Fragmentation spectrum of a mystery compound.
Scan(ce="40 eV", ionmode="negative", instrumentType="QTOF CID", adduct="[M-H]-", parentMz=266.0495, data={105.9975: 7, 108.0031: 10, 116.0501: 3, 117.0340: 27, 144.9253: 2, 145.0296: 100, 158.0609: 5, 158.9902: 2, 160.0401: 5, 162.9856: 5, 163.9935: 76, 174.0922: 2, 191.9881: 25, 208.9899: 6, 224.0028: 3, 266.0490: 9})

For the [M-H]- case the neutral comes to 266.0495 + 1.0073 = 267.0568 Da.
Entry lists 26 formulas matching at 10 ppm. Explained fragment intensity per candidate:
C12H13NO4S +0.9 ppm, 99%
C11H11FN3O2P -1.9 ppm, 96%
C7H14ClN5O2S +4.1 ppm, 97%
Scoring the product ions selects C12H13NO4S (mass error +0.9 ppm, RDBE 7).
Main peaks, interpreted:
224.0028 C9H6NO4S-, loss of propene (C3H6)
208.9899 C9H5O4S-, loss of C3H7N
191.9881 C9H4O3S-, loss of C3H8NO
163.9935 C8H4O2S-, loss of C4H8NO2
162.9856 C8H3O2S-, loss of C4H9NO2
145.0296 C9H5O2-, loss of C3H7NO2S
117.0340 C8H5O-, loss of C4H7NO3S
105.9975 C2H4NO2S-, loss of C10H8O2
Fragment-to-structure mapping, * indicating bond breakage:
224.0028 *NS(=O)(=O)c1ccc2oc(=O)ccc2c1
208.9899 *S(=O)(=O)c1ccc2oc(=O)ccc2c1
145.0296 *c1ccc2oc(=O)ccc2c1
We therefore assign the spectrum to CC(C)NS(=O)(=O)c1ccc2oc(=O)ccc2c1, a compound of formula C12H13NO4S.
